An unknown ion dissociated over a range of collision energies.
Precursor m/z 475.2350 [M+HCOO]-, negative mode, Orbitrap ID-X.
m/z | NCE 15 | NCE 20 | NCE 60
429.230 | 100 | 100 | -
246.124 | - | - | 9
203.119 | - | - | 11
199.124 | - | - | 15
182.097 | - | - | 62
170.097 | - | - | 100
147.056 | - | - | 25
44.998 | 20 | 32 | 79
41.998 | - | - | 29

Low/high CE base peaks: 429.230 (C26H29N4O2-) / 170.097 (C12H12N-).
formula	C26H30N4O2
smiles	C1CC(c2cc3ccccc3[nH]2)CCN1C(=O)c1ccc(N2CCCC(C(N)=O)C2)cc1
